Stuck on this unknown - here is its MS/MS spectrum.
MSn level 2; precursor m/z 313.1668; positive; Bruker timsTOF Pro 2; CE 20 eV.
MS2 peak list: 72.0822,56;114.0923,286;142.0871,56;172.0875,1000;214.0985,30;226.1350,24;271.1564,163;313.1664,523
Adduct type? [M+H-H2O]+. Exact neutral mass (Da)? 330.1692. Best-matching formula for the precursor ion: C17H21N4O2+. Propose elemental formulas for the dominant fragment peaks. 271.1564 C15H19N4O+; 172.0875 C10H10N3+; 142.0871 C7H12NO2+; 114.0923 C6H12NO+; 72.0822 C4H10N+. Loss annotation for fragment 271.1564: C2H2O. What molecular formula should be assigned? C17H22N4O3. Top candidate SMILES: CCn1cc(C2OCCCC2NC(=O)Cn2ccccc2=O)cn1.
